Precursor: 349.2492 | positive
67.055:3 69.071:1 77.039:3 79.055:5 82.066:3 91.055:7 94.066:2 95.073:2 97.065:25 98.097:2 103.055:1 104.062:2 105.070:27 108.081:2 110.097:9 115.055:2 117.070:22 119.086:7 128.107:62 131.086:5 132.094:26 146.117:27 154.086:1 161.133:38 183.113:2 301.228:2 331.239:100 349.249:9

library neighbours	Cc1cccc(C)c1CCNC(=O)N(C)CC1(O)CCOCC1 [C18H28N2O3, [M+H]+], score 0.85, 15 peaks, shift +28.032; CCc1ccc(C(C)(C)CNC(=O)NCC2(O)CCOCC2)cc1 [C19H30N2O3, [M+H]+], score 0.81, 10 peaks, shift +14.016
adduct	[M+H]+
neutral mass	348.2413
candidate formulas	C17H33FN2O4 (-1.5 ppm), C20H32N2O3 (+1.8 ppm), C18H37O4P (-2.9 ppm), C15H30F2N6O (-8.6 ppm), C18H31F3N2O (+8.8 ppm); 17 CHNOPSFCl formulas within 10 ppm
formula	C20H32N2O3
fragments	331.239 C20H31N2O2+; 161.133 C12H17+; 146.117 C7H16NO2+; 132.094 C10H12+; 128.107 C7H14NO+
neutral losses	H2O (water) to 331.239
rdbe	6
groups	alcohol; urea; benzene ring
smiles	CCC(C)(C)c1ccc(CNC(=O)N(C)CC2(O)CCOCC2)cc1
name	1-[(4-hydroxyoxan-4-yl)methyl]-1-methyl-3-{[4-(2-methylbutan-2-yl)phenyl]methyl}urea
instrument	Bruker timsTOF Pro 2
collision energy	20/40/60 eV combined
ccs	197.2
